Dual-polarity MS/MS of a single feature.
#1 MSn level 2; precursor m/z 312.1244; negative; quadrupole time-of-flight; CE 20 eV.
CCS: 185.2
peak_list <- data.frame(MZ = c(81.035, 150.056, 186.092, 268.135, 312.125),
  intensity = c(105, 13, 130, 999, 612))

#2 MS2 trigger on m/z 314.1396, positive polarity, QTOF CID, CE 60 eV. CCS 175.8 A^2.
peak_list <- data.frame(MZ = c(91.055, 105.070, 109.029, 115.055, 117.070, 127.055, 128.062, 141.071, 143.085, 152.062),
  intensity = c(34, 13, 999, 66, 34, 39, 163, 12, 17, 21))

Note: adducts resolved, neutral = 313.1317 from 312.1244 as [M-H]-, 313.1323 from 314.1396 as [M+H]+.
- What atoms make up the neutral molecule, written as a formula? C18H19NO4
- What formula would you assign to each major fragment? from the [M+H]+ precursor, 128.062 C10H8+, 127.055 C10H7+, 117.070 C9H9+, 115.055 C9H7+, 109.029 C6H5O2+
- Deduced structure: C(=O)(O)c1ccccc1C1CCN(C(=O)c2ccc(C)o2)CC1
